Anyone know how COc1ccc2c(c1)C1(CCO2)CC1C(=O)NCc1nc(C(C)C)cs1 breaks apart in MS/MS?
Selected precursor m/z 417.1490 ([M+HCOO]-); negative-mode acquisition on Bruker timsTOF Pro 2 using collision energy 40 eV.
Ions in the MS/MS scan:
126.0376 4 C6H8NS-
148.0535 3 C9H8O2-
174.0687 69 C11H10O2-
189.0934 6 C12H13O2-
207.0601 4 C10H11N2OS-
216.0680 5 C12H10NO3-
327.0776 2
356.1194 100 C19H20N2O3S-
